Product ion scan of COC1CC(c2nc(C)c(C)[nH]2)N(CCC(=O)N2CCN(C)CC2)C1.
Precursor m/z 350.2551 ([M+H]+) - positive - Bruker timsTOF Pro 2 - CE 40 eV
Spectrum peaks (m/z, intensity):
#m/z (Th)	int	Ion
80.050	0.21	C5H6N+
82.066	0.06	C5H8N+
97.077	0.38	C5H9N2+
99.092	0.05	C5H11N2+
101.108	0.69	C5H13N2+
112.076	0.21	C6H10NO+
114.092	0.11	C6H12NO+
122.061	0.10	C7H8NO+
147.092	0.17	C9H11N2+
153.103	0.11	C8H13N2O+
155.119	0.49	C8H15N2O+
176.119	0.04	C10H14N3+
179.119	0.13	C10H15N2O+
191.118	0.05	C11H15N2O+
204.150	0.07	C12H18N3+
222.161	1.00	C12H20N3O+
